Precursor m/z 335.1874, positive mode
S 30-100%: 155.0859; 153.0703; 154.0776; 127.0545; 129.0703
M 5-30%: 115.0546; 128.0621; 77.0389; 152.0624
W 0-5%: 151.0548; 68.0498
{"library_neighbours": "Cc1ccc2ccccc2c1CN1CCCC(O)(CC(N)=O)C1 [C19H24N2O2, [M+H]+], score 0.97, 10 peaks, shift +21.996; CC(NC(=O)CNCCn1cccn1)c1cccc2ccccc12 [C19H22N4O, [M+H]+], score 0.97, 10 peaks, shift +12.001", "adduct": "[M+H]+", "formula": "C20H22N4O", "fragments": "155.0859 C12H11+, 154.0776 C12H10+, 153.0703 C12H9+, 129.0703 C10H9+, 127.0545 C10H7+", "smiles": "CC(NC(=O)CN1CC(n2cccn2)C1)c1ccc2ccccc2c1", "name": "N-[1-(naphthalen-2-yl)ethyl]-2-[3-(1H-pyrazol-1-yl)azetidin-1-yl]acetamide", "instrument": "Bruker timsTOF Pro 2", "collision_energy": "60 eV", "ccs": "183.8"}
